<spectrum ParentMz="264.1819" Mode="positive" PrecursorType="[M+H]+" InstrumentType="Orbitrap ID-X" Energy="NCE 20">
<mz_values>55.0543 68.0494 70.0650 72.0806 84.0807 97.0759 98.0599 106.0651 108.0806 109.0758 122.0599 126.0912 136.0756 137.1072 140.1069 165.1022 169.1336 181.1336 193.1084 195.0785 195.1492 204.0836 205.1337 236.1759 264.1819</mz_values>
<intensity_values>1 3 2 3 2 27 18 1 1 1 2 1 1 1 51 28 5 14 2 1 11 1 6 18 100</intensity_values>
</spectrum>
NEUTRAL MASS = 263.1746
FORMULA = C13H21N5O
GROUPS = amide, tertiary amine, pyrrolidine
SMILES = Cn1cc(CN2CCC(C(=O)N3CCCC3)C2)nn1
